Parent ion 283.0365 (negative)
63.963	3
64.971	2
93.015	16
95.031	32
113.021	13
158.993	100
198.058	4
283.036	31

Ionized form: [M-H]-. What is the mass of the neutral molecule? 284.0431. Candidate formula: C12H10F2N2O2S. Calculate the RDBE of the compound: 8. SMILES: O=S(=O)(NCc1ccccn1)c1ccc(F)cc1F. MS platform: Bruker timsTOF Pro 2. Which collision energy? stepped 20/40/60 eV. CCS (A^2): 158.1.
